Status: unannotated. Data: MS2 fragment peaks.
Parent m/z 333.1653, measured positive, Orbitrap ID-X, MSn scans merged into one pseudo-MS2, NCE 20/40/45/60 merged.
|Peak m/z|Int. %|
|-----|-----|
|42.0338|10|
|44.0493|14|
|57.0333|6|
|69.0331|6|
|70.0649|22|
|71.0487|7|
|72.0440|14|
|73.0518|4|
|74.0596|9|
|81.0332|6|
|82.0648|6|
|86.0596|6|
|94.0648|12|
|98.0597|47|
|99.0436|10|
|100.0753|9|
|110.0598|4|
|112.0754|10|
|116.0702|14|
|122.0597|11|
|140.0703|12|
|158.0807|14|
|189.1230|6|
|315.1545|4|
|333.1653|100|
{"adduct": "[M+H]+", "formula": "C14H24N2O7", "name": "Spectinomycin", "smiles": "CNC1C(O)C(NC)C2OC3(O)C(=O)CC(C)OC3OC2C1O"}
